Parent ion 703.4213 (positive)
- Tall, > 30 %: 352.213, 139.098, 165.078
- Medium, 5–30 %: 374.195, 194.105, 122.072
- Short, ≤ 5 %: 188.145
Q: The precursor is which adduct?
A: [2M+H]+
Q: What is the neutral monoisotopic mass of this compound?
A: 351.2059
Q: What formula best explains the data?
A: C20H25N5O
Q: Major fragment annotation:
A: 352.213 C20H26N5O+; 194.105 C8H12N5O+; 165.078 C7H9N4O+; 139.098 C6H11N4+; 122.072 C6H8N3+
Q: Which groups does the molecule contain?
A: urea, benzene ring
Q: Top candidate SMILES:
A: O=C(NCc1nnc2n1CCC2)N1CC2CCCCC21c1ccccc1
Q: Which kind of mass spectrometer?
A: Bruker timsTOF Pro 2
Q: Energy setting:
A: 20/40/60 eV combined
Q: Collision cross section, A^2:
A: 262.1
